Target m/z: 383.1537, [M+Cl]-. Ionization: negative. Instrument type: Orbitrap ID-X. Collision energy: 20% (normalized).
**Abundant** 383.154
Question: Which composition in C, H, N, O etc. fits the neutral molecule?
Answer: C19H25FN2O3
